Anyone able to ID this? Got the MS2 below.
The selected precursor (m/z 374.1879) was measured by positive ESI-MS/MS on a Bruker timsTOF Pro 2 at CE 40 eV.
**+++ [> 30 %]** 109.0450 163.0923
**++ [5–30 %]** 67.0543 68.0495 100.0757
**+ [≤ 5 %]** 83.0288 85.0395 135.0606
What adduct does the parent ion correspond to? [M+H]+
Composition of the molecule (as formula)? C20H24FN3O3
Structure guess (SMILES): COC1CC(c2nnc(C)o2)N(C(=O)C2(c3cccc(F)c3)CCCC2)C1
